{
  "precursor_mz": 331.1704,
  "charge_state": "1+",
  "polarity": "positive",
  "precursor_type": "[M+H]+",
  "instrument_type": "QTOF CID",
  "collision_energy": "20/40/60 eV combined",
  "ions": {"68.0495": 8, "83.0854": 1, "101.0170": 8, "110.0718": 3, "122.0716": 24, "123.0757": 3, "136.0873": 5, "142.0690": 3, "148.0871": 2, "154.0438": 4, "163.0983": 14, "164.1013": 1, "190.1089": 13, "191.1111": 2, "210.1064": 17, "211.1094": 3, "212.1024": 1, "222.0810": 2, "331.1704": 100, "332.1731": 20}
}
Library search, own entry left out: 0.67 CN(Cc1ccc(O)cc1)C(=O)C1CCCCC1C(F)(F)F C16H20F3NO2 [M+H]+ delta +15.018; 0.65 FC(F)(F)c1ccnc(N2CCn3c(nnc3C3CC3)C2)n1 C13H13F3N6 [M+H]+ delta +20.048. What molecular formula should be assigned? C16H22N6S. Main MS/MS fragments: 210.1064 C10H16N3S+; 163.0983 C8H11N4+; 154.0438 C6H8N3S+; 136.0873 C7H10N3+; 122.0716 C6H8N3+. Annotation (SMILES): C1CCC(c2nsc(N3CCn4c(nnc4C4CC4)C3)n2)CC1.
